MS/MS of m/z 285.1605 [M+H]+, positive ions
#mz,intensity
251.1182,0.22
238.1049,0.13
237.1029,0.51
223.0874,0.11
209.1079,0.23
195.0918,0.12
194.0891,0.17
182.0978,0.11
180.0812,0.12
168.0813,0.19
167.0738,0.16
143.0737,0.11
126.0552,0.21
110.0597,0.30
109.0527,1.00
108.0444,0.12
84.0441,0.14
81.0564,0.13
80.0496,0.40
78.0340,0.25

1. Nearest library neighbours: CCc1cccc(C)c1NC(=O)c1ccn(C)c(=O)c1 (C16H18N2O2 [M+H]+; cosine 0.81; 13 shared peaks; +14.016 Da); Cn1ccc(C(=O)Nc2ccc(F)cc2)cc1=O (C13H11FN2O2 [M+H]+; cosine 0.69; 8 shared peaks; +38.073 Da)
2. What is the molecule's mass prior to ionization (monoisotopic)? 284.1525
3. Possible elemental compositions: C10H20N8S (+0.2 ppm), C17H20N2O2 (+2.6 ppm), C7H21FN8OS (-3.8 ppm), C10H17FN8O (+8.1 ppm), C10H25FN4S2 (+9.7 ppm); 22 CHNOPSFCl formulas within 10 ppm
4. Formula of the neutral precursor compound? C17H20N2O2
5. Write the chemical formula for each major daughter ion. 251.1182 C16H15N2O+; 237.1029 C15H13N2O+; 209.1079 C14H13N2+; 195.0918 C13H11N2+; 109.0527 C6H7NO+; 108.0444 C6H6NO+; 80.0496 C5H6N+; 78.0340 C5H4N+
6. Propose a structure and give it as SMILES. CCc1cccc(CC)c1NC(=O)c1ccn(C)c(=O)c1
7. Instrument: Bruker timsTOF Pro 2
8. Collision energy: 60 eV
9. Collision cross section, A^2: 168.7
